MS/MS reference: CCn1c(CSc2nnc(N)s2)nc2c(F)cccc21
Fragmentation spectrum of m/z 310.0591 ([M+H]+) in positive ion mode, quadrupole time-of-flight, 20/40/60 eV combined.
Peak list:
mass/charge,norm. int. [%],annotation
83.030,3,
95.030,2,
109.045,11,C7H6F+
110.042,6,
122.041,3,
135.049,2,
136.056,11,
137.052,11,C7H6FN2+
149.052,18,C8H6FN2+
150.059,11,C8H7FN2+
151.067,6,C8H8FN2+
161.051,2,C9H6FN2+
175.067,12,C10H8FN2+
176.075,5,C10H9FN2+
177.083,100,C10H10FN2+
181.024,6,C8H6FN2S+
209.055,54,C10H10FN2S+
277.080,8,
310.060,25,C12H13FN5S2+
